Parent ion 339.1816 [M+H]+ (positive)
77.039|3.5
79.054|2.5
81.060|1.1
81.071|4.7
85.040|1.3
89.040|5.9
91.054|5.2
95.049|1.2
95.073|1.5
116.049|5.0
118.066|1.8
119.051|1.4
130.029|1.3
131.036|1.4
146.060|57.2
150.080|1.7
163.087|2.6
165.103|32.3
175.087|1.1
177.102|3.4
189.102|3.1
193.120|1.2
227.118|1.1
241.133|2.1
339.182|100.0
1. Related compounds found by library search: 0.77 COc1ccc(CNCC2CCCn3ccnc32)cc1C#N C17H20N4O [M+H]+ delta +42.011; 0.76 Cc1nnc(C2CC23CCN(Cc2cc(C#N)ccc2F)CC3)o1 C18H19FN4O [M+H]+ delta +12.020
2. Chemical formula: C19H22N4O2
3. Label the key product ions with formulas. 177.102 C10H13N2O+; 165.103 C9H13N2O+; 146.060 C9H8NO+; 116.049 C8H6N+; 91.054 C7H7+; 89.040 C7H5+; 81.071 C6H9+; 77.039 C6H5+
4. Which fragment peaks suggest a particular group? 91.054 = benzyl/tropylium; 77.039 = phenyl
5. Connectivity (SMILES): COc1cc(CN2CCC3(CC2)CC3c2nnc(C)o2)ccc1C#N
6. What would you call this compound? 2-methoxy-4-{[1-(5-methyl-1,3,4-oxadiazol-2-yl)-6-azaspiro[2.5]octan-6-yl]methyl}benzonitrile
7. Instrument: Bruker timsTOF Pro 2
8. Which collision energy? 20/40/60 eV combined
9. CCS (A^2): 183.7
